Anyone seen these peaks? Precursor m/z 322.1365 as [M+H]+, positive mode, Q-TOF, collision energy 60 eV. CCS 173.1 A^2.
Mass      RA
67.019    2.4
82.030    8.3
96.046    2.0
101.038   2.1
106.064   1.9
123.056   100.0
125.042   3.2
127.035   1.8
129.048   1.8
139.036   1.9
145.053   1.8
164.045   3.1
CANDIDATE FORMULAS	C17H21FNO2P (-0.5 ppm), C16H17F2N3O2 (+1.1 ppm), C21H20ClN (+2.5 ppm), C14H22F2NO3P (-4.1 ppm); 42 CHNOPSFCl formulas within 10 ppm
FORMULA	C16H17F2N3O2
SMILES	Cc1nn(C)cc1C(=O)N1CC(O)CC1c1ccc(F)c(F)c1
